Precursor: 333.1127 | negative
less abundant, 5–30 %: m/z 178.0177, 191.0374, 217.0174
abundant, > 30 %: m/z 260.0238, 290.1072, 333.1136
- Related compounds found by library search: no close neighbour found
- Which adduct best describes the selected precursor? [M-H]-
- Enter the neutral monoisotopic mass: 334.1197
- Which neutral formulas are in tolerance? C16H19ClN4O2 (+1.0 ppm), C12H12F2N10 (-4.4 ppm), C14H23O7P (+5.5 ppm), C9H16ClFN10O (+5.6 ppm), C15H24FO3PS (+9.6 ppm); 76 CHNOPSFCl formulas within 10 ppm
- Formula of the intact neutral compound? C16H19ClN4O2
- What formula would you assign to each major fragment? 260.0238 C12H7ClN3O2-, 217.0174 C11H6ClN2O-, 178.0177 C8H5ClN3-
- What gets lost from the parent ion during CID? C4H11N (diethylamine) to 260.0238
- Calc. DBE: 9
- Annotation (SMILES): CCN(CC)C(=O)CCC(=O)Nc1ccc2cc(Cl)cnc2n1
- Instrument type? Bruker timsTOF Pro 2
- CE: 20 eV
- Collision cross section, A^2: 180.2
